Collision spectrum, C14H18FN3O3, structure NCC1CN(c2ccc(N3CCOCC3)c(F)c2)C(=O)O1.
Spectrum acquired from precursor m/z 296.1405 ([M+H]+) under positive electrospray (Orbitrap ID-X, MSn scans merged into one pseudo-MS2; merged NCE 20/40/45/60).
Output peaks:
296.1403 999 C14H19FN3O3+
252.1143 62 C12H15FN3O2+
241.0981 114 C11H14FN2O3+
235.1240 54 C13H16FN2O+
209.1084 130 C11H14FN2O+
196.1005 134 C10H13FN2O+
195.0927 126 C10H12FN2O+
181.0897 78 C10H12FNO+
165.0822 98 C9H10FN2+
151.0664 50 C8H8FN2+
138.0586 136 C7H7FN2+
137.0508 79 C7H6FN2+
135.0489 92
123.0478 113 C7H6FN+
122.0399 105 C7H5FN+
56.0493 267 C3H6N+
